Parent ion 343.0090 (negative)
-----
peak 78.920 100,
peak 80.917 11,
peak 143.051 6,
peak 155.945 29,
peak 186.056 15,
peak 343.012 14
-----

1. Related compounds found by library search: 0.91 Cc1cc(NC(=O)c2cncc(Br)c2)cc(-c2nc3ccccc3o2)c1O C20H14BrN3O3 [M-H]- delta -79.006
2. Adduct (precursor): [M-H]-
3. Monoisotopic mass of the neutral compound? 344.0160
4. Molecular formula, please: C16H13BrN2O2
5. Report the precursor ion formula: C16H12BrN2O2-
6. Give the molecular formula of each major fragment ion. 186.056 C11H8NO2-, 155.945 C5H3BrN-, 143.051 C10H7O-, 78.920 Br-
7. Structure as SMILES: CC(NC(=O)c1ccncc1Br)c1cc2ccccc2o1
8. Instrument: Bruker timsTOF Pro 2
9. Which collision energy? 20 eV
10. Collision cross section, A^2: 173.2
